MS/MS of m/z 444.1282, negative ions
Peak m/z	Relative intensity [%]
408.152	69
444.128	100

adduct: [M+Cl]-
formula: C23H21F2N3O2
precursor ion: C23H21ClF2N3O2-
smiles: Cc1cc(CNC(=O)c2cncc(C(=O)NCc3ccc(F)c(C)c3)c2)ccc1F
instrument: Orbitrap ID-X
collision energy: NCE 20%
